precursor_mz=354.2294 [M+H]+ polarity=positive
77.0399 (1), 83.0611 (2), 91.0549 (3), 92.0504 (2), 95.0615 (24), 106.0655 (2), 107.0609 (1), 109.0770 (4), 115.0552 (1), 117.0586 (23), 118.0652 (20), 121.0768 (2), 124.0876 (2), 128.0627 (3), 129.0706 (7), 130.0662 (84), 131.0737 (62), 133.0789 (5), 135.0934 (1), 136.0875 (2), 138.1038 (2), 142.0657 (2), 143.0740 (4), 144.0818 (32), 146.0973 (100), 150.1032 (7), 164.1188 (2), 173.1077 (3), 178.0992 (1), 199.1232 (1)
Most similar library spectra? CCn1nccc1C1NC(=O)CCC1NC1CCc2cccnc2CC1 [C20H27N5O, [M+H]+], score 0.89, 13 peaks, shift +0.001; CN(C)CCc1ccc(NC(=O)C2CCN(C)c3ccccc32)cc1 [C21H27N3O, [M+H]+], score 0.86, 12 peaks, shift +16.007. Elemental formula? C20H27N5O. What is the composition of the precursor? C20H28N5O+. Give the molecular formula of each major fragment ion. 146.0973 C10H12N+; 131.0737 C9H9N+; 130.0662 C9H8N+. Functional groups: lactam, secondary amine, pyridine, pyrazole. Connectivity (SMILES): CN1C(=O)CCC(NC2CCc3cccnc3CC2)C1c1ccnn1C. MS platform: Bruker timsTOF Pro 2. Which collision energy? 60 eV. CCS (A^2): 180.5.
